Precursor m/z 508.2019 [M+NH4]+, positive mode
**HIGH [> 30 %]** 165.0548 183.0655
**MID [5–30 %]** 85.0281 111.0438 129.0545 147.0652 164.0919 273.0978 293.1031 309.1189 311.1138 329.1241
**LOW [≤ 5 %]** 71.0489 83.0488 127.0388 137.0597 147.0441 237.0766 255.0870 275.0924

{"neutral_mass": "490.1686", "formula": "C21H30O13", "precursor_ion": "C21H34NO13+", "name": "Teucardoside", "smiles": "CC1=CC(=O)C2(OC3OC(C)C(O)C(O)C3O)C=COC(OC3OC(CO)C(O)C(O)C3O)C12", "main_genus": "Teucrium", "instrument": "Orbitrap ID-X", "collision_energy": "NCE 15%"}
